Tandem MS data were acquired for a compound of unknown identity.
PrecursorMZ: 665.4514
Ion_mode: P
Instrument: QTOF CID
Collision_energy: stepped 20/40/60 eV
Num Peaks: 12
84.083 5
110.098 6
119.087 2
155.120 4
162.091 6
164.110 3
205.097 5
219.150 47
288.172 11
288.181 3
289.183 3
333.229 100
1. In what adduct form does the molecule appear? [2M+H]+
2. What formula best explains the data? C18H28N4O2
3. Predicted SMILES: N1(C(=O)N(C)C)CCC(NC2CCCOC2c2ccncc2)CC1
